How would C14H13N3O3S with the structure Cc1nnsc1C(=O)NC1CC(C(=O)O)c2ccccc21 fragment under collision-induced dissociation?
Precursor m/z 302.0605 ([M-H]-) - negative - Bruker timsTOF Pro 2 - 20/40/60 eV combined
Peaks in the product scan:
70.9968 100
115.0544 5 C9H7-
142.0075 11 C4H4N3OS-
230.0647 9
258.0717 6 C13H12N3OS-
302.0609 24 C14H12N3O3S-
CCS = 236.5
